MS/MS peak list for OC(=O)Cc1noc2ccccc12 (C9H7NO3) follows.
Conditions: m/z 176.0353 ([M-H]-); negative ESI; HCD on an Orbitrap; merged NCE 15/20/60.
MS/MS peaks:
high (above 30% of base peak): [118.0292 [C7H4NO-],132.0448 [C8H6NO-]]
mid (5-30%): [102.0345 [C7H4N-]]
